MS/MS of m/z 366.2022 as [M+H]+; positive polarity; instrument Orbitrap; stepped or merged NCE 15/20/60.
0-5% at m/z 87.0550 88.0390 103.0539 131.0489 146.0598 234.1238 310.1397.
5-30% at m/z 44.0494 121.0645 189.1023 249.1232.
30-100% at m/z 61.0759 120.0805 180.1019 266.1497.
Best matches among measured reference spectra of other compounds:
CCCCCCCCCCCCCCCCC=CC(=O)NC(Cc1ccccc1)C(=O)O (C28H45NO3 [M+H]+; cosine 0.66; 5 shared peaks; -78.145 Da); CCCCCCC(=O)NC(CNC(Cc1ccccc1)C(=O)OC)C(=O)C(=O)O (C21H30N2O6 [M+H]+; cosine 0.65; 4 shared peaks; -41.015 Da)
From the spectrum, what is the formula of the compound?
C18H27N3O5
Parent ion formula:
C18H28N3O5+
List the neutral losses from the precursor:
C5H8O2 (a Boc group, as isobutene + CO2) to 266.1497
Which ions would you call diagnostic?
120.0805 = phenylalanine immonium
What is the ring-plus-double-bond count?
7
Structure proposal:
COC(=O)C(Cc1ccccc1)NC(=O)NCCNC(=O)OC(C)(C)C
Record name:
methyl N-({2-[(tert-butoxycarbonyl)amino]ethyl}carbamoyl)-L-phenylalaninate
